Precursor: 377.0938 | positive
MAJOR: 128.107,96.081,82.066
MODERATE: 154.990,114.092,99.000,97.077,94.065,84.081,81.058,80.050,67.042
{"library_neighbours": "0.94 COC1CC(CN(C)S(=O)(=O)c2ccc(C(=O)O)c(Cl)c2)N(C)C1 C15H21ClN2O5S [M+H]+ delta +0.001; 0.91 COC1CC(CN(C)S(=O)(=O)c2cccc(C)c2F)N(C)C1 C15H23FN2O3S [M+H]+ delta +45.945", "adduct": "[M+H]+", "formula": "C15H21ClN2O5S", "fragments": "128.107 C7H14NO+; 114.092 C6H12NO+; 96.081 C6H10N+; 82.066 C5H8N+; 81.058 C5H7N+", "smiles": "COC1CC(CN(C)S(=O)(=O)c2ccc(C(=O)O)cc2Cl)N(C)C1", "instrument": "Bruker timsTOF Pro 2", "collision_energy": "60 eV", "ccs": "180.8"}
